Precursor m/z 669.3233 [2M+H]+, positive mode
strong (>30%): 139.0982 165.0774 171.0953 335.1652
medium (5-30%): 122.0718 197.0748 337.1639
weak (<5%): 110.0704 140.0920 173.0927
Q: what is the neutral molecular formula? C15H22N6OS. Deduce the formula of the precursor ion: C30H45N12O2S2+. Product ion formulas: 335.1652 C15H23N6OS+, 197.0748 C9H13N2OS+, 171.0953 C8H15N2S+, 165.0774 C7H9N4O+, 139.0982 C6H11N4+, 122.0718 C6H8N3+. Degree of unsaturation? 8. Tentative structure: CCCc1nc(NC(=O)NCc2nnc3n2CCC3)sc1CC. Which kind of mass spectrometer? Bruker timsTOF Pro 2. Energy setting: stepped 20/40/60 eV. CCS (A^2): 270.9.
